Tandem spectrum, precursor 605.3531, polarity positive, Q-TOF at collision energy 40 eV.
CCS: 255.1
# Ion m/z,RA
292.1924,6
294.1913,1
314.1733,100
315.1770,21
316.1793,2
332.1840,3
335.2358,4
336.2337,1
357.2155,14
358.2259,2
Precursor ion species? [2M+Na]+
Q: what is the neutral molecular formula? C17H25NO3
Assign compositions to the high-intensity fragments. 314.1733 C17H25NNaO3+
